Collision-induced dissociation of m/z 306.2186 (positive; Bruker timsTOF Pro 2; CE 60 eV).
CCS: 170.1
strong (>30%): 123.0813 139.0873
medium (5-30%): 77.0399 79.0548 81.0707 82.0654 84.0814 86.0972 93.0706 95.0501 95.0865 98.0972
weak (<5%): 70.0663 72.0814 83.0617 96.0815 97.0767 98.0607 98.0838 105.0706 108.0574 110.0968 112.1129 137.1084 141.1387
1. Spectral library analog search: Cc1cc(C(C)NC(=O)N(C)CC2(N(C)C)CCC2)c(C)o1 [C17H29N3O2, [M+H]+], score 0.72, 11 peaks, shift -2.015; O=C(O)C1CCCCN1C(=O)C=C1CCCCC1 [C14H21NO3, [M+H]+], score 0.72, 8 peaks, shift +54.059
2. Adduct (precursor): [M+H]+
3. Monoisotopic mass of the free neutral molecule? 305.2103
4. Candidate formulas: C15H32NO3P (-2.2 ppm), C17H27N3O2 (+3.3 ppm), C14H31N3O2S (-7.8 ppm), C10H24FN9O (+8.3 ppm), C22H27N (-9.9 ppm); 10 CHNOPSFCl formulas within 10 ppm
5. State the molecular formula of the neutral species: C17H27N3O2
6. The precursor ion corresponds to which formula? C17H28N3O2+
7. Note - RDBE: 6
8. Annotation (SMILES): Cc1cc(C(C)NC(=O)N2CCCN(C3CC3)CC2)c(C)o1
9. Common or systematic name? 4-cyclopropyl-N-[1-(2,5-dimethylfuran-3-yl)ethyl]-1,4-diazepane-1-carboxamide
